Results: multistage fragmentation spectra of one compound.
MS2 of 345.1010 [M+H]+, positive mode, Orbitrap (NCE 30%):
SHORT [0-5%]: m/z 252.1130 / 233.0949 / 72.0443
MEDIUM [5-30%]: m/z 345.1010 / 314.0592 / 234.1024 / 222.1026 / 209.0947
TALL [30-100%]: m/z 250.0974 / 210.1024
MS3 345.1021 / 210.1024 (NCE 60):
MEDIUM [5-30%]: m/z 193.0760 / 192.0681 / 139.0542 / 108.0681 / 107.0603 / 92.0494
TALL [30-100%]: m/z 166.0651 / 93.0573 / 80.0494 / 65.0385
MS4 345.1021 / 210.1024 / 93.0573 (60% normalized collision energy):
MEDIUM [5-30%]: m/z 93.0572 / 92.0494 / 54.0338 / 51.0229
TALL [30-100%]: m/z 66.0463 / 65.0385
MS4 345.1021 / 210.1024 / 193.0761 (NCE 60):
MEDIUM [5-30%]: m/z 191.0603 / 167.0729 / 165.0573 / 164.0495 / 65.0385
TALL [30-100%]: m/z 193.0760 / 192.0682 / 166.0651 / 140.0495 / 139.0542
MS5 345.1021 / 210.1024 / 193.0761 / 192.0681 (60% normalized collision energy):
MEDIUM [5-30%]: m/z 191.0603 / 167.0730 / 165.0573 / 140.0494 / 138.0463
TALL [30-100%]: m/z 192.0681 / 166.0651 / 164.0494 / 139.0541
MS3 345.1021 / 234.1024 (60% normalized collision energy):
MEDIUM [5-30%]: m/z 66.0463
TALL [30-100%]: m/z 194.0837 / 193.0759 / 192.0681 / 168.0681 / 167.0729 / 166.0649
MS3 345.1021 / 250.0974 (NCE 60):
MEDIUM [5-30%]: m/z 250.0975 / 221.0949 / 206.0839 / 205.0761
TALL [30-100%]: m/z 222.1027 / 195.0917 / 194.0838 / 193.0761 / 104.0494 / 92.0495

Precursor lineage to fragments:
C16H17N4O3S+, minus C3H5NO3S gives C13H12N3+, minus C7H5N2 gives C6H7N+
C16H17N4O3S+, minus C3H5NO3S gives C13H12N3+, minus H3N gives C13H9N2+, minus H gives C13H8N2+
C16H17N4O3S+, minus CH5NO3S gives C15H12N3+
C16H17N4O3S+, minus CH5NO2S gives C15H12N3O+
Q: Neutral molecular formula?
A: C16H16N4O3S
Q: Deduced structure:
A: C(C(=O)Nc1ccc(-n2ncc3ccccc32)cc1)S(=O)(=O)NC
